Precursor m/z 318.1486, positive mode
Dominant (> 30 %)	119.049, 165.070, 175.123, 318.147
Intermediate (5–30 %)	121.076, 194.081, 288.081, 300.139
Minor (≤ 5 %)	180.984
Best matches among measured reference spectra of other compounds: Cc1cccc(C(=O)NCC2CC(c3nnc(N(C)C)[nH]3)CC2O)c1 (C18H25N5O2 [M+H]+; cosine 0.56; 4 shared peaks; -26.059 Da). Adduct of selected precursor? [M+H]+. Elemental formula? C21H19NO2. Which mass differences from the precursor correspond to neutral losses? H2O (water) to 300.139. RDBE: 13. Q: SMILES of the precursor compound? Cc1ccc(C(=O)Nc2cccc(C(O)c3ccccc3)c2)cc1. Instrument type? Orbitrap ID-X. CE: NCE 20.
